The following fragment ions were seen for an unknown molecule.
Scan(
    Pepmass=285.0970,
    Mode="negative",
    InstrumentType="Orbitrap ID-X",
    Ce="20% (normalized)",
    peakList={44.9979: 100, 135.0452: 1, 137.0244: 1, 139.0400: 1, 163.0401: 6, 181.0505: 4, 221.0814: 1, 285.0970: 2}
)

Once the [M+HCOO]- adduct is accounted for, M = 285.0970 - 44.9982 = 240.0988 Da.
Formula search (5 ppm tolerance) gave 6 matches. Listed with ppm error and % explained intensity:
C6H17N4O4P +0.2 ppm, 98%
C7H17ClN4O3 -0.5 ppm, 97%
C13H17FOS +1.6 ppm, 96%
C10H18F2O2S -3.2 ppm, 92%
C12H16O5 -4.1 ppm, 100%
Scoring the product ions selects C12H16O5 (mass error -4.1 ppm, RDBE 5).
Explained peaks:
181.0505 C9H9O4-, loss of C4H8O3
163.0401 C9H7O3-, loss of C4H10O4
Fragment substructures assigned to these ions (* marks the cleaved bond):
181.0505 *C1OC1C1=CC(=O)C2(C)OC2C1O
163.0401 *C1OC1C1=CC(=O)C2(C)OC2C1*
Which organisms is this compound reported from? Acremonium byssoides
Identity: Acremine I, C12H16O5, structure CC(C)(O)C1OC1C1=CC(=O)C2(C)OC2C1O.
